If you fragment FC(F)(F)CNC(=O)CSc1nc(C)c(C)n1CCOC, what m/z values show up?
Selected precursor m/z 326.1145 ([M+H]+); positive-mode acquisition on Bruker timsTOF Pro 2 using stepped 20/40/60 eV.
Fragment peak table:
326.115 100
128.041 77
227.085 19
95.061 16
127.033 15
155.063 14
153.049 12
185.075 12
153.103 6
130.037 4
113.018 3
CCS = 170.1
